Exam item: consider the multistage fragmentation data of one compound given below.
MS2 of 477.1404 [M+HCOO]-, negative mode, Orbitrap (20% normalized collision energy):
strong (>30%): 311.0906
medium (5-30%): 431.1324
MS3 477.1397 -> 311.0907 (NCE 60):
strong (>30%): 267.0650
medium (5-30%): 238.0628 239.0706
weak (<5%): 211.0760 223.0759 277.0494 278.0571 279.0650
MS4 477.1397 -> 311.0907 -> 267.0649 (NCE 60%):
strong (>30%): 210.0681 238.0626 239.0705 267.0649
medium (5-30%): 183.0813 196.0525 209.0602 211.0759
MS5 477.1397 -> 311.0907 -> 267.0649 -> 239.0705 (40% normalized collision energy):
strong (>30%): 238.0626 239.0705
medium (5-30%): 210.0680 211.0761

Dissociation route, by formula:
C23H25O11- -(C5H10O6)-> C18H15O5- -(C2H4O)-> C16H11O4- -(CO)-> C15H11O3-
Which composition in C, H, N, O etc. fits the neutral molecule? C22H24O9
Compound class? Anthracenes
Annotated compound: Homonataloin B
Identify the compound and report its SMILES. COc1c(O)ccc2c1C(=O)c1c(O)cc(C)cc1C2C1OC(CO)C(O)C(O)C1O
